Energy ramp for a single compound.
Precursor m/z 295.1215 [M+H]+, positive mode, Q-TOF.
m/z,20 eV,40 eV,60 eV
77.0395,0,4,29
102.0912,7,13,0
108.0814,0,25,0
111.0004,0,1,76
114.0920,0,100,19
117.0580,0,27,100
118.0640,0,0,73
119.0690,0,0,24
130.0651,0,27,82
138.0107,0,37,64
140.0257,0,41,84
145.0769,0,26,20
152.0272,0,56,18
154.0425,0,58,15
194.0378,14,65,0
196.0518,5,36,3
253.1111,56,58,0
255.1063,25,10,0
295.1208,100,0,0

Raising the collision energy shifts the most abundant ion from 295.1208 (C15H20ClN2O2+) to 117.0580 (C8H7N+).
{"formula": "C15H19ClN2O2", "name": "1-(2-chlorophenyl)-4-{[(3-methyloxetan-3-yl)methyl]amino}pyrrolidin-2-one", "smiles": "CC1(CNC2CC(=O)N(c3ccccc3Cl)C2)COC1"}
